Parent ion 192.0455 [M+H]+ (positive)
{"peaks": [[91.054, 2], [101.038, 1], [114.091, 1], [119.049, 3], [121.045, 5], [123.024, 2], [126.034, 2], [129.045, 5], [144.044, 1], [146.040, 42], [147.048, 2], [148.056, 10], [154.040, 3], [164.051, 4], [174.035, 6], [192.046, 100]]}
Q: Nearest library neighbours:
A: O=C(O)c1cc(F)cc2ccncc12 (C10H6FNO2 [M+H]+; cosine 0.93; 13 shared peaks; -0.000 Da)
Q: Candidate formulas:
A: C10H6FNO2 (-0.2 ppm), C5H7ClFN5 (+4.3 ppm)
Q: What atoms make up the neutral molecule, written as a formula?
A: C10H6FNO2
Q: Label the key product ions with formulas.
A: 174.035 C10H5FNO+, 148.056 C9H7FN+, 146.040 C9H5FN+
Q: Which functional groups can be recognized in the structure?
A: carboxylic acid; benzene ring; pyridine; aryl fluoride
Q: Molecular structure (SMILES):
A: c1nccc2c(F)ccc(C(=O)O)c12
Q: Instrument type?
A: Orbitrap ID-X
Q: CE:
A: merged NCE 20/60
